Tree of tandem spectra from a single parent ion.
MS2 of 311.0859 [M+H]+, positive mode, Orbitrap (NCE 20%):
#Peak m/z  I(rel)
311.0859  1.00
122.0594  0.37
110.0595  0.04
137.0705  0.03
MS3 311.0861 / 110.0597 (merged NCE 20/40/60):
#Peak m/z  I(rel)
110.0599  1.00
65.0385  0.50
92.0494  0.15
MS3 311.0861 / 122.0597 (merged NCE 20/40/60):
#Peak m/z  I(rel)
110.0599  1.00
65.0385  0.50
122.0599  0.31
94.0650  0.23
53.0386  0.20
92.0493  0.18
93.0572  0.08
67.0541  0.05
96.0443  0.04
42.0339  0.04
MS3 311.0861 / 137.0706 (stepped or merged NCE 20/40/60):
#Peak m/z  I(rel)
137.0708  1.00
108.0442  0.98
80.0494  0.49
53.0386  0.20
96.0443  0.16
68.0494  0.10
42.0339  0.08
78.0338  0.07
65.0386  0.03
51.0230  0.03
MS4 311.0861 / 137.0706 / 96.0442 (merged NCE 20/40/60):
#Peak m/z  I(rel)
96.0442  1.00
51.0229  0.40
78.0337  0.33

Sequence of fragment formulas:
C14H16FN2O3S+, minus C8H8FNO2S gives C6H8NO+
C14H16FN2O3S+, minus C7H8FNO2S gives C7H8NO+
C14H16FN2O3S+, minus C7H7FO2S gives C7H9N2O+, minus C2H3N gives C5H6NO+
Question: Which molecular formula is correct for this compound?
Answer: C14H15FN2O3S
Question: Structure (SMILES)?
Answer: CN(Cc1cccnc1OC)S(=O)(=O)c1ccccc1F
Question: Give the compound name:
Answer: 2-FLUORO-N-[(2-METHOXYPYRIDIN-3-YL)METHYL]-N-METHYLBENZENE-1-SULFONAMIDE
